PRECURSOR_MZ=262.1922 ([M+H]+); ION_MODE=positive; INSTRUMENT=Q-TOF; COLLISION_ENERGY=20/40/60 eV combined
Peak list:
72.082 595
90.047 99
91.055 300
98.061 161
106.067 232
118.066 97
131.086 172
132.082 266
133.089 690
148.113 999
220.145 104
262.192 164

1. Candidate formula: C15H23N3O
2. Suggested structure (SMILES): N1(C(=O)NCc2cccc(NC(C)C)c2)CCCC1
